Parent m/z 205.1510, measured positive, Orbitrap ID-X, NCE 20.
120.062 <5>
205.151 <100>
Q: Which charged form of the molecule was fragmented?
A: [M+H]+
Q: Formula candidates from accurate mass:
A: C10H18F2N2 (-0.4 ppm)
Q: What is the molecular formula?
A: C10H18F2N2
Q: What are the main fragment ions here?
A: 120.062 C5H8F2N+
Q: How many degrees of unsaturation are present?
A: 2
Q: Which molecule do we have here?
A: 3',3'-Difluoro-1,4'-bipiperidine
Q: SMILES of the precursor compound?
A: FC1(F)CNCCC1N1CCCCC1
